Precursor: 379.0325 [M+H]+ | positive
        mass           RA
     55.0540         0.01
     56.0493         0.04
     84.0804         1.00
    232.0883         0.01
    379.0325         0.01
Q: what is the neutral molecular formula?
C13H19BrN2O4S
Major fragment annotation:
84.0804 C5H10N+, 56.0493 C3H6N+
Q: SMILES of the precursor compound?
COc1cc(S(=O)(=O)NC2CCCNC2)c(OC)cc1Br
Instrument:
Orbitrap ID-X
CE:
NCE 30%
